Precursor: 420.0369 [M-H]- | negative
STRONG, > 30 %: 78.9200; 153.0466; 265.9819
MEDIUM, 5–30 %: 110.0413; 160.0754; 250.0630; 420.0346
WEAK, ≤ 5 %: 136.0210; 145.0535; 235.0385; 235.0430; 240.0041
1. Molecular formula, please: C18H17BrFN3O3
2. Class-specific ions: 78.9200 = bromide
3. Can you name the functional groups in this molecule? amide, benzene ring, aryl fluoride, aryl bromide
4. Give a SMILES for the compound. Cc1ccc(Br)cc1C(=O)N(C)CC(=O)Nc1ccc(F)c(C(N)=O)c1
5. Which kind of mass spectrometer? Bruker timsTOF Pro 2
6. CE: 40 eV
7. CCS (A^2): 193.8
